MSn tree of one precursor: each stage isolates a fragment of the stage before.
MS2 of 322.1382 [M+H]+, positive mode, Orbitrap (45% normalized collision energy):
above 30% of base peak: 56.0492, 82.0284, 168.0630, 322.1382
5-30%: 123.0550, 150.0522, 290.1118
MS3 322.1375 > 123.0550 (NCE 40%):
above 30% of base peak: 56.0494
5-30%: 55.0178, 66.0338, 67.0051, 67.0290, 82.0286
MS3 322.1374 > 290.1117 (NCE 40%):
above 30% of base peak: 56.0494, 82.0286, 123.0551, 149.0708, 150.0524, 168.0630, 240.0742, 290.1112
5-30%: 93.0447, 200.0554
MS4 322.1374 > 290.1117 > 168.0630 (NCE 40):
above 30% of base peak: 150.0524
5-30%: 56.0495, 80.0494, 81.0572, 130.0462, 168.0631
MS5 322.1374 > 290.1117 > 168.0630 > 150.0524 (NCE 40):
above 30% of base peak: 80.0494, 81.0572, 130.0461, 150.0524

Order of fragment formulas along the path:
C13H19F3N3O3+ -(C7H12F3NO2)-> C6H7N2O+
C13H19F3N3O3+ -(CH4O)-> C12H15F3N3O2+ -(C6H6N2O)-> C6H9F3NO+ -(H2O)-> C6H7F3N+
Which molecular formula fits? C13H18F3N3O3
Candidate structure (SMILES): COCc1nc(OC)cc(N2CCC(O)(C(F)(F)F)CC2)n1
